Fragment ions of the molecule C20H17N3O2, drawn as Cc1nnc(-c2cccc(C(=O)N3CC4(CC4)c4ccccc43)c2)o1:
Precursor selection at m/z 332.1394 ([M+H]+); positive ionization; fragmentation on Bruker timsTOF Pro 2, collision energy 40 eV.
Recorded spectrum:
mz,intensity
90.034,24
103.054,5
118.029,32
144.081,6
159.056,47
165.066,8
187.051,100
Collision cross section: 183.8
